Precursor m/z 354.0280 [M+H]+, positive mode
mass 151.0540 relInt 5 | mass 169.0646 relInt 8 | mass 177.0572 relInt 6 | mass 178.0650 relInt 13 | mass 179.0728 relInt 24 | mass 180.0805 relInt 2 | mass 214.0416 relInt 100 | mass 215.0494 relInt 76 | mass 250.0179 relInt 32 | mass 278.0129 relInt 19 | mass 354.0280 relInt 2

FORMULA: C16H13Cl2NO4
RDBE: 10
SMILES: O=C(O)COC(=O)Cc1ccccc1Nc1c(Cl)cccc1Cl
NAME: Aceclofenac
INSTRUMENT: Orbitrap ID-X, MSn scans merged into one pseudo-MS2
COLLISION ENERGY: NCE 15/20/40/60 merged
